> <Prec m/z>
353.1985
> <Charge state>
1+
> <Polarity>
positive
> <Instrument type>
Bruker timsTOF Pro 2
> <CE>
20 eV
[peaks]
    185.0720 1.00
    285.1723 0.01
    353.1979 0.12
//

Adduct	[M+H]+
Neutral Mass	352.1899
Formula	C20H24N4O2
Fragments	185.0720 C11H9N2O+
Smiles	C1CC1C(=O)NC1CCN(C(=O)c2ccc(-n3cc(C)cn3)cc2)CC1
Name	N-{1-[4-(4-methyl-1H-pyrazol-1-yl)benzoyl]piperidin-4-yl}cyclopropanecarboxamide
